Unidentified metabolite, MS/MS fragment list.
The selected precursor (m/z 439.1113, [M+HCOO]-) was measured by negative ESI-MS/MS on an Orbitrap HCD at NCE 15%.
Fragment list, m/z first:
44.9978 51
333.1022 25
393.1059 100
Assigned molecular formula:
C17H22N4O3S2
Top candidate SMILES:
Cc1cc(C)cc(NC(=O)c2cn(C)nc2S(=O)(=O)N2CCSCC2)c1
Molecule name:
N-(3,5-DIMETHYLPHENYL)-1-METHYL-3-(THIOMORPHOLINE-4-SULFONYL)-1H-PYRAZOLE-4-CARBOXAMIDE
